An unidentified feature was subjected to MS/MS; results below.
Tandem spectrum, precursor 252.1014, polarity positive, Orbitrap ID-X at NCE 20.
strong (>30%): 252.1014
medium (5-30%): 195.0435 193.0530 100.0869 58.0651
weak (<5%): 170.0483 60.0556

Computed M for [M+H]+: 252.1014 - 1.0073 = 251.0941
How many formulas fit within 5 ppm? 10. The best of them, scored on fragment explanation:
C6H11F2N7O2 -0.4 ppm, 64%
C8H17N3O4S +0.6 ppm, 100%
C11H14ClN5 +1.4 ppm, 100%
C7H15FN5O2P -2.5 ppm, 64%
C11H13F4NO +3.2 ppm, 61%
Parsimony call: C11H14ClN5 (+1.4 ppm, RDBE 7) beats C8H17N3O4S, which covers the fragments equally but needs more heteroatom kinds.
Taking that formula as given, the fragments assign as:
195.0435 C8H8ClN4+, loss of C3H7N
193.0530 C10H10ClN2+, loss of CH5N3
170.0483 C7H9ClN3+, loss of C4H6N2
100.0869 C4H10N3+, loss of C7H5ClN2
58.0651 C3H8N+, loss of C8H7ClN4
Which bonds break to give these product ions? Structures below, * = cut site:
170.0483 *N=C(N)N(*)c1ccc(Cl)cc1
How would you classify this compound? Triazines / Aminotriazines
Matched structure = Cycloguanil, C11H14ClN5, CC1(C)N=C(N)N=C(N)N1c1ccc(Cl)cc1
